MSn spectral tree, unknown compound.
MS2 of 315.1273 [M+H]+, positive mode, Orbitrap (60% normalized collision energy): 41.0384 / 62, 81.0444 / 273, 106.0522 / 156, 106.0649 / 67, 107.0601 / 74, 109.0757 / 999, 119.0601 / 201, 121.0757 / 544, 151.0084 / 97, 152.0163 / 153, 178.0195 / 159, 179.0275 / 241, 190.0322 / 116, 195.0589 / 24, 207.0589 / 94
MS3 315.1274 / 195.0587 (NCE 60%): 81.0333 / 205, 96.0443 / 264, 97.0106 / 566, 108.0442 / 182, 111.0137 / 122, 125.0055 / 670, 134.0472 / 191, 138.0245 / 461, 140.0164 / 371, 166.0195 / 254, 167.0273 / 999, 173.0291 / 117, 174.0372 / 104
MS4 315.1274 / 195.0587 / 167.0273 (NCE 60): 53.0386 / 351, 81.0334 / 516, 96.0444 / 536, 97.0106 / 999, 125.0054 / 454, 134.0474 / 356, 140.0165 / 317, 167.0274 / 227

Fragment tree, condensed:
C16H19N4OS+, minus C7H8N2 gives C9H11N2OS+, minus C2H4 gives C7H7N2OS+
{"formula": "C16H18N4OS", "smiles": "n1ccn(CC2CN(c3nc4ccc(OCC)cc4s3)C2)c1"}
